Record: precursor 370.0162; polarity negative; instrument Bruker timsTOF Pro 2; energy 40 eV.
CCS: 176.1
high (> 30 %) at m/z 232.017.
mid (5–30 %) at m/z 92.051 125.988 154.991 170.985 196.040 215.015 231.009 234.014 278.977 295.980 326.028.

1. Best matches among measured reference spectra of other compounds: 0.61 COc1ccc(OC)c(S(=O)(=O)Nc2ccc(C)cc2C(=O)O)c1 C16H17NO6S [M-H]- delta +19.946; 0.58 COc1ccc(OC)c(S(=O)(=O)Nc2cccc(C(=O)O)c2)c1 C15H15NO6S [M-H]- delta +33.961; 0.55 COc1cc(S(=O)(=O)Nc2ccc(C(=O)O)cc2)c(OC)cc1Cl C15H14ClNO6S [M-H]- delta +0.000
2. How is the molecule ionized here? [M-H]-
3. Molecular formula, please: C15H14ClNO6S
4. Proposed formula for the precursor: C15H13ClNO6S-
5. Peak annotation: 326.028 C14H13ClNO4S-, 154.991 C7H4ClO2-, 92.051 C6H6N-
6. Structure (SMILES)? COc1cc(S(=O)(=O)Nc2ccccc2C(=O)O)c(OC)cc1Cl
7. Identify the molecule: 2-(4-chloro-2,5-dimethoxybenzenesulfonamido)benzoic acid
